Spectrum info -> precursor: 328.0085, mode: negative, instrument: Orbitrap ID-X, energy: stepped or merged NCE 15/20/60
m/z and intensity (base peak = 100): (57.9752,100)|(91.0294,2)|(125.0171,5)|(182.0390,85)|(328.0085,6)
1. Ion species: [M-H]-
2. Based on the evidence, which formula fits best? C13H13Cl2N3OS
3. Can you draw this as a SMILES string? CNC(=O)C1=C(C)NC(=S)NC1c1ccc(Cl)cc1Cl
